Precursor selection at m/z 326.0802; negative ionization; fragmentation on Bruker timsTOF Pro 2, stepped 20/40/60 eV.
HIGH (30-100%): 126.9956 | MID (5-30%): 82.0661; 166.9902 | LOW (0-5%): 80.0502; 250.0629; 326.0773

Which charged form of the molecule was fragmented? [M-H]-. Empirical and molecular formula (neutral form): C15H18ClNO5. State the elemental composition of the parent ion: C15H17ClNO5-. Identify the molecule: 1-[2-(4-chlorophenoxy)acetyl]-2-(methoxymethyl)pyrrolidine-2-carboxylic acid. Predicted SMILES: COCC1(C(=O)O)CCCN1C(=O)COc1ccc(Cl)cc1.
